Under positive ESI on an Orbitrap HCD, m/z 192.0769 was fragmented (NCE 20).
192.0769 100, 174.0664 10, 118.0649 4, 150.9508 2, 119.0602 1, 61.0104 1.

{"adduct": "[M+H]+", "formula": "C9H9N3O2", "fragments": "174.0664 C9H8N3O+", "neutral_losses": "H2O (water) to 174.0664", "rdbe": "7", "smiles": "Cn1cccc1-c1cc(C(=O)O)[nH]n1"}
